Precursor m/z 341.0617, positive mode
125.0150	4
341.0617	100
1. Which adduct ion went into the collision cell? [M+H]+
2. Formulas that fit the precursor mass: C17H13ClN4S (-1.5 ppm), C9H16F3O8P (+2.7 ppm), C15H17O5PS (+2.9 ppm), C14H13FN2O5S (+4.4 ppm); 59 CHNOPSFCl formulas within 5 ppm
3. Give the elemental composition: C17H13ClN4S
4. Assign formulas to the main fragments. 125.0150 C7H6Cl+
5. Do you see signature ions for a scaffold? 125.0150 = chlorobenzyl
6. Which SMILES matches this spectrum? Cn1nc2c3ccccc3n(Cc3ccccc3Cl)c2nc1=S
7. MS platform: Orbitrap ID-X
8. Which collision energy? 20% (normalized)
